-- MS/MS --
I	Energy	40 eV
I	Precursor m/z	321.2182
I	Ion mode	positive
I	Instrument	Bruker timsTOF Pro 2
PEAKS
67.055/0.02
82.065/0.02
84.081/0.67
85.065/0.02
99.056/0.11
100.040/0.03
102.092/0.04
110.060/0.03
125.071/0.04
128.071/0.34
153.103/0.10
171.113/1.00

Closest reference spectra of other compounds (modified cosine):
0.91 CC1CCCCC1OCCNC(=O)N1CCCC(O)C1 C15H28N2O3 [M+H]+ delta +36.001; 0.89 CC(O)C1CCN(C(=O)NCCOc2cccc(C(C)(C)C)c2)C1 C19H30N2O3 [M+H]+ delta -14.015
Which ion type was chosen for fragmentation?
[M+H]+
From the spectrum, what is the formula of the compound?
C18H28N2O3
Precursor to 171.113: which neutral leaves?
C10H14O
What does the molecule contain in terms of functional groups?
alcohol, urea, benzene ring, piperidine
Tentative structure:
CC(C)(C)c1ccccc1OCCNC(=O)N1CCC(O)CC1
Compound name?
N-[2-(2-tert-butylphenoxy)ethyl]-4-hydroxypiperidine-1-carboxamide
